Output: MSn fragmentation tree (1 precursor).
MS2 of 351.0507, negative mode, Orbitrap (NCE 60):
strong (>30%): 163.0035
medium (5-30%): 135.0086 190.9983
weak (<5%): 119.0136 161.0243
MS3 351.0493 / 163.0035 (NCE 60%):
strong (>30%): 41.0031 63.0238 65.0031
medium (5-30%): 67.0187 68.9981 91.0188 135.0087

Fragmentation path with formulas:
C19H11O7-, minus C11H8O3 gives C8H3O4-
Q: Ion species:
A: [M-H]-
Q: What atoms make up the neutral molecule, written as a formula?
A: C19H12O7
Q: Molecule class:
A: Coumarins and derivatives / Hydroxycoumarins
Q: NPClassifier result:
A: Shikimates and Phenylpropanoids; Coumarins
Q: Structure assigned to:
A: Daphnoretin
Q: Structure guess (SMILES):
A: COc1cc2cc(Oc3ccc4ccc(=O)oc4c3)c(=O)oc2cc1O
Q: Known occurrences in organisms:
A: Wikstroemia indica, Stellera chamaejasme and others
